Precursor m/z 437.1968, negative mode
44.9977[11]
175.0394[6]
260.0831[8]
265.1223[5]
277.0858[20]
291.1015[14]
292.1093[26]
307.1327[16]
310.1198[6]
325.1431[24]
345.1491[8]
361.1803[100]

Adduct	[M+HCOO]-
Candidate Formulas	C13H28F4N6OS (+1.2 ppm), C12H27F3N6O5 (-2.3 ppm), C22H29FO5 (-3.3 ppm), C18H25F5N4 (-3.4 ppm); 39 CHNOPSFCl formulas within 5 ppm
Formula	C22H29FO5
Class	Hydroxysteroids
Smiles	CC1CC2C3CCC4=CC(=O)C=CC4(C)C3(F)C(O)CC2(C)C1(O)C(=O)CO
Instrument	Orbitrap ID-X, MSn scans merged into one pseudo-MS2
Collision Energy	NCE 20/30/40/60 merged
